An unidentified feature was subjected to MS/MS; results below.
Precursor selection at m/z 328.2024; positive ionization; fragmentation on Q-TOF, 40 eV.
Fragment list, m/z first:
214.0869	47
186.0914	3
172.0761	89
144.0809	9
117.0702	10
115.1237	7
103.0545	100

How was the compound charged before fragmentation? [M+H]+. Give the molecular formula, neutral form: C19H25N3O2. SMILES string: Cc1nc(CCC(=O)N2CC(C)NC(C)C2)oc1-c1ccccc1.
